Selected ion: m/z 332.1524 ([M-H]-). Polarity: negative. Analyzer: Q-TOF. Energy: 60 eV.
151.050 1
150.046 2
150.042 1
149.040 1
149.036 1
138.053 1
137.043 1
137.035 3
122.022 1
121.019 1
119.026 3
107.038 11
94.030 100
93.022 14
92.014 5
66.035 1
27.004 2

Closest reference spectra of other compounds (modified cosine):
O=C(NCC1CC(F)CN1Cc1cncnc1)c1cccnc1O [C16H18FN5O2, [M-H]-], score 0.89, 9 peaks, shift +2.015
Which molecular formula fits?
C16H20FN5O2
Looking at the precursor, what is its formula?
C16H19FN5O2-
Determine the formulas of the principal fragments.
137.035 C6H5N2O2-, 92.014 C5H2NO-
Which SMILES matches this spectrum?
Cn1ccnc1CN1CC(F)CC1CNC(=O)c1cccnc1O
